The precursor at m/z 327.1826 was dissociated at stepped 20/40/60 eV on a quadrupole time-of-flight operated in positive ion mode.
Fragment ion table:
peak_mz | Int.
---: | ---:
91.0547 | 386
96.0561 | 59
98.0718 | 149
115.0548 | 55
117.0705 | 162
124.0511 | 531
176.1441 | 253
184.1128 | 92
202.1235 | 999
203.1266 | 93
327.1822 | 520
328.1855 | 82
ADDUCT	[M+H]+
NEUTRAL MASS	326.1743
PRECURSOR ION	C18H23N4O2+
FRAGMENTS	202.1235 C13H16NO+, 176.1441 C12H18N+, 124.0511 C5H6N3O+, 117.0705 C9H9+, 91.0547 C7H7+
DIAGNOSTIC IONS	91.0547 = benzyl/tropylium
FORMULA	C18H22N4O2
RDBE	10
GROUPS	amide; benzene ring; piperidine; pyrazole
SMILES	n1c(NC(=O)C(=O)N2CCCCC2Cc2ccccc2)ccn1C
